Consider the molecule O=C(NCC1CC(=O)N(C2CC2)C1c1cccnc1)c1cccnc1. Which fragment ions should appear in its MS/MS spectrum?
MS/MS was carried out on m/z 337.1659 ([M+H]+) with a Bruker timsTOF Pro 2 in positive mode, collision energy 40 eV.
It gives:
78.0344 (32, C5H4N+), 106.0291 (100, C6H4NO+), 117.0580 (3, C8H7N+), 118.0654 (53, C8H8N+), 119.0729 (29, C8H9N+), 130.0655 (14, C9H8N+), 135.0558 (15, C7H7N2O+), 146.0604 (32, C9H8NO+), 158.0605 (8, C10H8NO+), 203.1182 (52, C12H15N2O+)
